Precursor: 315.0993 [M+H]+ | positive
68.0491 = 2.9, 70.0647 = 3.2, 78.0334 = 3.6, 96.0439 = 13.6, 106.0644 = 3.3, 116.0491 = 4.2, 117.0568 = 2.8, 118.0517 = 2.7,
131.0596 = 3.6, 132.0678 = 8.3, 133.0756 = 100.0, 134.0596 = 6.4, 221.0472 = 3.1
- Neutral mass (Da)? 314.0934
- Molecular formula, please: C16H15ClN4O
- Ion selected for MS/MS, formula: C16H16ClN4O+
- Which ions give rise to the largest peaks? 133.0756 C8H9N2+; 132.0678 C8H8N2+; 116.0491 C8H6N+
- Elucidated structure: c1cccnc1N1CC(N(C)c2nc3ccc(Cl)cc3o2)C1
- Identified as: 6-chloro-N-methyl-N-[1-(pyridin-2-yl)azetidin-3-yl]-1,3-benzoxazol-2-amine
- MS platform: Orbitrap ID-X
- CE: 60% (normalized)
